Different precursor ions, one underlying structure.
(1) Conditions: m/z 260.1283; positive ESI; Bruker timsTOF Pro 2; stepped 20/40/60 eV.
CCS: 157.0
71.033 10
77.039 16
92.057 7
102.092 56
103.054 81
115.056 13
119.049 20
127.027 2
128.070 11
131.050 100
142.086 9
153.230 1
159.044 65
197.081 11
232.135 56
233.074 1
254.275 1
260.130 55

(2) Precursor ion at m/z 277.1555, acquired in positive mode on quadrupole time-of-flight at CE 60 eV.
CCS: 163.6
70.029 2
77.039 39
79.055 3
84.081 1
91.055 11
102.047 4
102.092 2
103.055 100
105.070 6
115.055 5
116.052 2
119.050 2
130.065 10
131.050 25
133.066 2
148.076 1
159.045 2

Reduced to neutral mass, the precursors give 276.1476 from 260.1283 as [M+H-NH3]+, 276.1482 from 277.1555 as [M+H]+.
Empirical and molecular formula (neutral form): C15H20N2O3
Identify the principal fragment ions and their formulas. from the [M+H]+ precursor, 131.050 C9H7O+, 130.065 C9H8N+, 103.055 C8H7+, 91.055 C7H7+, 77.039 C6H5+
Name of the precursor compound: 2-{3-[(2R)-2-methylmorpholin-4-yl]-3-oxopropyl}benzamide
What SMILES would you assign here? c1ccc(C(N)=O)c(CCC(=O)N2CCOC(C)C2)c1
